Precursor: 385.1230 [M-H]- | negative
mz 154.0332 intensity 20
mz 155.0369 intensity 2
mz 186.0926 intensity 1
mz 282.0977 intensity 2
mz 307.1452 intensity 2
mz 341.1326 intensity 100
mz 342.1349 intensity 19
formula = C20H22N2O4S
smiles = C1CC(C(=O)O)(c2ccccc2)CCN1C(=O)c1ccc(CNC(C)=O)s1
instrument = Bruker timsTOF Pro 2
collision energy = 20 eV
ccs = 205.7
